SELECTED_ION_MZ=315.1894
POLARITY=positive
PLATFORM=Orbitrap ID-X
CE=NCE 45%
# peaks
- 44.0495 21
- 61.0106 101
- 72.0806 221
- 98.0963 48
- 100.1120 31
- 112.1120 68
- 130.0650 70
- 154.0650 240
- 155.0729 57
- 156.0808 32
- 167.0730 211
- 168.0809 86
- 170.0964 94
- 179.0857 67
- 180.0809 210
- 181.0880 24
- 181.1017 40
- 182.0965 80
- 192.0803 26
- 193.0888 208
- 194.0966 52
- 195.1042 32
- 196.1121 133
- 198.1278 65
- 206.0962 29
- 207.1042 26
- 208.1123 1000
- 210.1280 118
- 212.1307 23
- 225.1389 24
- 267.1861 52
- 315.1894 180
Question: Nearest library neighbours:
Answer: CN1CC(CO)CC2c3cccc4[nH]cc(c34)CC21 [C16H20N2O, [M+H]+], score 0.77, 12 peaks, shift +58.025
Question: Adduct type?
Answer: [M+H]+
Question: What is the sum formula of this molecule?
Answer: C19H26N2S
Question: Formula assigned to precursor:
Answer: C19H27N2S+
Question: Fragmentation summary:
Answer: 210.1280 C15H16N+; 208.1123 C15H14N+; 196.1121 C14H14N+; 193.0888 C14H11N+; 180.0809 C13H10N+; 167.0730 C12H9N+; 154.0650 C11H8N+; 72.0806 C4H10N+
Question: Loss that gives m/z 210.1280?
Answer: C4H11NS
Question: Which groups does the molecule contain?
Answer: tertiary amine; thioether; benzene ring; indole; piperidine
Question: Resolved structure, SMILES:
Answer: CCCN1CC(CSC)CC2c3cccc4[nH]cc(c34)CC21
Question: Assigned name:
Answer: pergolide
